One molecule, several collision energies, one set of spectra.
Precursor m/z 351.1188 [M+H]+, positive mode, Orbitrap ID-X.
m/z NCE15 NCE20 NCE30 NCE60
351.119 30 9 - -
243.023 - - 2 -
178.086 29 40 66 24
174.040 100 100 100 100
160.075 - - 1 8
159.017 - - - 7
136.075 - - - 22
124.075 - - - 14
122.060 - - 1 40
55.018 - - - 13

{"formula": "C17H22N2O2S2", "smiles": "COc1ccc(NC(=O)CCSc2nc(C(C)(C)C)cs2)cc1"}
